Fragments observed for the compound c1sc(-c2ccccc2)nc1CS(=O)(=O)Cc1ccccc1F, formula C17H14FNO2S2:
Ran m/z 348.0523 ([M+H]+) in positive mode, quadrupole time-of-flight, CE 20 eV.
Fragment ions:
# abundant
348.053	174.038
# less abundant
284.090	283.083	176.034	109.045
# low abundance
282.075	177.042
